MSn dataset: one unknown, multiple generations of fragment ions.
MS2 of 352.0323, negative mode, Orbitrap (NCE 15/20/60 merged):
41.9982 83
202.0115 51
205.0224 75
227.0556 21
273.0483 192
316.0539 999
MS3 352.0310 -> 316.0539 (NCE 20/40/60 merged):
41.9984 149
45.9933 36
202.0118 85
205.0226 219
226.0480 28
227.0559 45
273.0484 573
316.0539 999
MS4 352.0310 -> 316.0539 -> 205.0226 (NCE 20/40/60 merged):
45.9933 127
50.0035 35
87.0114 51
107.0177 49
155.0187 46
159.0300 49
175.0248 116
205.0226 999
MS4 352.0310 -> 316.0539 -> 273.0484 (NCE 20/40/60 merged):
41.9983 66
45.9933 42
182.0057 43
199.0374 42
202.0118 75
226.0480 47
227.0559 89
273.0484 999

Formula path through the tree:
C12H10ClF3N3O4- -(ClH)-> C12H9F3N3O4- -(C5H5NO2)-> C7H4F3N2O2-
C12H10ClF3N3O4- -(ClH)-> C12H9F3N3O4- -(CHNO)-> C11H8F3N2O3-
adduct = [M+Cl]-
formula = C12H10F3N3O4
smiles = CC1(C)NC(=O)N(c2ccc([N+](=O)[O-])c(C(F)(F)F)c2)C1=O
name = nilutamide
